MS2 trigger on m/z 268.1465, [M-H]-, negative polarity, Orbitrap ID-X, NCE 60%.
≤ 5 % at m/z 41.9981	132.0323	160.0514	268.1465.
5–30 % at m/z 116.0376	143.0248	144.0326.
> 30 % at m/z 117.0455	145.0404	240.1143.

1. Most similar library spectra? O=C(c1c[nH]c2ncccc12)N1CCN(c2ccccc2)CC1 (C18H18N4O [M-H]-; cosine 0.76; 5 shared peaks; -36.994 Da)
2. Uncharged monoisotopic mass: 269.1528
3. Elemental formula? C16H19N3O
4. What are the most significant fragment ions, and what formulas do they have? 240.1143 C14H14N3O-, 145.0404 C8H5N2O-, 144.0326 C8H4N2O-, 143.0248 C8H3N2O-, 117.0455 C7H5N2-, 116.0376 C7H4N2-
5. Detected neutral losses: C2H4 (ethylene) to 240.1143
6. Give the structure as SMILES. c1ccnc2c(C(=O)N3CCCC3C3CCC3)c[nH]c12
